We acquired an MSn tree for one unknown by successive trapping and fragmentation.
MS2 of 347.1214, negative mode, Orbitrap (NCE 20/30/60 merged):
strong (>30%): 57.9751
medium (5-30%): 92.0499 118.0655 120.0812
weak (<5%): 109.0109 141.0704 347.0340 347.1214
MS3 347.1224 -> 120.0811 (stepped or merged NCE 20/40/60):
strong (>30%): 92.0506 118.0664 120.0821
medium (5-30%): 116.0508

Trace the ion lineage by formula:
C21H19N2OS- -(C13H9NOS)-> C8H10N-
adduct	[M-H]-
formula	C21H20N2OS
smiles	CCN(C(=S)NC(=O)Cc1cccc2ccccc12)c1ccccc1
